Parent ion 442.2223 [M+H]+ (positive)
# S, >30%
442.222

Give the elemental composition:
C25H31NO6
Which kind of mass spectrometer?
Orbitrap ID-X
CE:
NCE 15%
